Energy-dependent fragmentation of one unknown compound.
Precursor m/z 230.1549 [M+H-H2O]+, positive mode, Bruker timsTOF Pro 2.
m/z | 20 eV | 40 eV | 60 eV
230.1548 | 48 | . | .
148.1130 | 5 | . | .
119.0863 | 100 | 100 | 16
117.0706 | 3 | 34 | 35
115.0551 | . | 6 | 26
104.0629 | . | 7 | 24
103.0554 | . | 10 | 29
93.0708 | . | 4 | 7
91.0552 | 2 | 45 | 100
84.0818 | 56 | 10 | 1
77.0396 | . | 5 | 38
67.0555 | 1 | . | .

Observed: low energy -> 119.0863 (C9H11+) base peak; high energy -> 91.0552 (C7H7+) base peak.
Question: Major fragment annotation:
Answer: 119.0863 C9H11+; 117.0706 C9H9+; 115.0551 C9H7+; 104.0629 C8H8+; 103.0554 C8H7+; 91.0552 C7H7+; 84.0818 C5H10N+; 77.0396 C6H5+
Question: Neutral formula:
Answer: C15H21NO2
Question: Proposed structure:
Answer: CCc1ccccc1CC(=O)NCC(O)C1CC1
Question: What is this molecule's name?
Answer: N-(2-cyclopropyl-2-hydroxyethyl)-2-(2-ethylphenyl)acetamide
